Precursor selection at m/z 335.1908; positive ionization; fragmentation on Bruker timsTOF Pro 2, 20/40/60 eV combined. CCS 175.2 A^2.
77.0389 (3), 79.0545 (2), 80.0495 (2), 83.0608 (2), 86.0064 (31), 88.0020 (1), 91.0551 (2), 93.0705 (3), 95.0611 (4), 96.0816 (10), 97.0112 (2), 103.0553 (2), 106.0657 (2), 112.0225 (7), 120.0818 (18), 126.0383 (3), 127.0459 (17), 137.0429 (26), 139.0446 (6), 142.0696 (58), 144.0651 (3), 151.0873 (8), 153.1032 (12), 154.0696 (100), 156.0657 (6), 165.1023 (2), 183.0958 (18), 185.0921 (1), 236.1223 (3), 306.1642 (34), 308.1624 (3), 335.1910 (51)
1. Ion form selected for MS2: [M+H]+
2. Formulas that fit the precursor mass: C12H21F3N8 (-1.8 ppm), C17H26N4OS (+2.4 ppm), C15H31N2O2PS (-2.6 ppm), C16H25F3N2O2 (-9.8 ppm); 29 CHNOPSFCl formulas within 10 ppm
3. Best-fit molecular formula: C17H26N4OS
4. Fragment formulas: 306.1642 C16H24N3OS+; 154.0696 C8H12NS+; 142.0696 C7H12NS+; 137.0429 C8H9S+; 86.0064 C3H4NS+
5. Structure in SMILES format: Cn1nccc1C1OCCC1CNCc1cnc(C(C)(C)C)s1
